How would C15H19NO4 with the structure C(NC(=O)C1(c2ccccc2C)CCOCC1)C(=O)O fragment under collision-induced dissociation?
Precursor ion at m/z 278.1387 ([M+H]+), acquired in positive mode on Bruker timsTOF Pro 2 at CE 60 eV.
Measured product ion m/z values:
91.0548 82
105.0705 78
115.0549 100
117.0706 67
129.0705 24
130.0781 19
141.0706 25
142.0787 29
Collision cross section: 158.6
